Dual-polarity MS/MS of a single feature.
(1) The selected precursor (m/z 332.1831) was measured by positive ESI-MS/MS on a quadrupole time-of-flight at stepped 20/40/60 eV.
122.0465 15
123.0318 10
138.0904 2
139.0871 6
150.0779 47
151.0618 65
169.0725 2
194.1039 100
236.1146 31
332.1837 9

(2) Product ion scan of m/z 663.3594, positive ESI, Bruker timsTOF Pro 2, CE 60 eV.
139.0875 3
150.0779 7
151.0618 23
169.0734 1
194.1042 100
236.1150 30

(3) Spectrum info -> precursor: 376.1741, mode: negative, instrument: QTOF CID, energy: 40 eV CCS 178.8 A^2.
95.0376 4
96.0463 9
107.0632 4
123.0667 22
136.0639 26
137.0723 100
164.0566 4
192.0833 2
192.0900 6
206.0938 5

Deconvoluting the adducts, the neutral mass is 331.1758 from 332.1831 as [M+H]+; 331.1761 from 663.3594 as [2M+H]+; 331.1759 from 376.1741 as [M+HCOO]-.
1. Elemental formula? C15H21N7O2
2. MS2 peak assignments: from the [M+HCOO]- precursor, 206.0938 C10H12N3O2-, 192.0900 C8H10N5O-, 137.0723 C7H9N2O-, 136.0639 C5H6N5-, 96.0463 C5H6NO-
3. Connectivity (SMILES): Cc1n[nH]c(C)c1C1COCCN1C(=O)c1nc2n(n1)CCCN2
